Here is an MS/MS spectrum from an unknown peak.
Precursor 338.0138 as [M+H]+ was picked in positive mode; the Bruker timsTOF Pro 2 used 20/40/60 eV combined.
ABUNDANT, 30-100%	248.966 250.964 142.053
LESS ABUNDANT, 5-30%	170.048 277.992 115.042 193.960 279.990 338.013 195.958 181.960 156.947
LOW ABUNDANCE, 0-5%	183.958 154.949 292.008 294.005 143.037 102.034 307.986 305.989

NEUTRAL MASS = 337.0062
PRECURSOR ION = C13H13BrN3O3+
FRAGMENTS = 292.008 C12H11BrN3O+; 277.992 C11H9BrN3O+; 248.966 C10H6BrN2O+; 170.048 C10H6N2O+; 154.949 C6H4Br+; 142.053 C9H6N2+
FORMULA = C13H12BrN3O3
RDBE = 9
GROUPS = ester; amide; methoxy; benzene ring; imidazole; aryl bromide
SMILES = COC(=O)CNC(=O)c1cn(-c2ccc(Br)cc2)cn1
